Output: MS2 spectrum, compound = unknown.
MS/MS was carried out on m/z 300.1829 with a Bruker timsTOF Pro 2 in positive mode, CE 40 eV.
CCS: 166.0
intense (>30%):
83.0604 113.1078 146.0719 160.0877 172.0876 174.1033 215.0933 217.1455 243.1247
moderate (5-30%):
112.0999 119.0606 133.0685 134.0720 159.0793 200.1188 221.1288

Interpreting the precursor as [M+H]+ gives M = 300.1829 - 1.0073, i.e. 299.1756 Da.
We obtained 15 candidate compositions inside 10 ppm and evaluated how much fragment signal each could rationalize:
C14H26N3O2P -2.1 ppm, 57%
C16H21N5O +3.4 ppm, 98%
C11H21F4N5 +7.7 ppm, 43%
Most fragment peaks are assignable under C16H21N5O, so it is kept (+3.4 ppm, RDBE 9).
Annotated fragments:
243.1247 C13H15N4O+, loss of C3H7N
217.1455 C12H17N4+, loss of C4H5NO
215.0933 C11H11N4O+, loss of C5H11N
174.1033 C10H12N3+, loss of C6H10N2O
172.0876 C10H10N3+, loss of C6H12N2O
160.0877 C9H10N3+, loss of C7H12N2O
146.0719 C8H8N3+, loss of C8H14N2O
113.1078 C6H13N2+, loss of C10H9N3O
83.0604 C4H7N2+, loss of C12H15N3O
So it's O=C(NC1CC1)N1CCCN(c2nc3ccccc3[nH]2)CC1, which fits C16H21N5O.
